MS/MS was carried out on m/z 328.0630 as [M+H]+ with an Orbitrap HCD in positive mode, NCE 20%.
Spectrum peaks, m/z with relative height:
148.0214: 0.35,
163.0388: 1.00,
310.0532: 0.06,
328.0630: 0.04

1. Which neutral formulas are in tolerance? C12H13F4NO3S (+1.5 ppm), C17H13NO4S (-2.5 ppm), C11H18ClNO6S (+4.2 ppm), C10H18NO7PS (+4.8 ppm), C10H19ClN3O3PS (-4.9 ppm); 43 CHNOPSFCl formulas within 5 ppm
2. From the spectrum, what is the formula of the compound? C17H13NO4S
3. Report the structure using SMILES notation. c1(COC(=O)c2ccc3c(c2)OCCO3)nc2ccccc2s1
